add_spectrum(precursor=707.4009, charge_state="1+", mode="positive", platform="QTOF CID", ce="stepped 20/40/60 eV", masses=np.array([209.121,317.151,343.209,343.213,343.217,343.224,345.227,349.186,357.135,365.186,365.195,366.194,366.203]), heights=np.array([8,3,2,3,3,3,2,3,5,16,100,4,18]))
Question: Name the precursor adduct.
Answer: [2M+Na]+
Question: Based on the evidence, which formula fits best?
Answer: C19H26N4O2
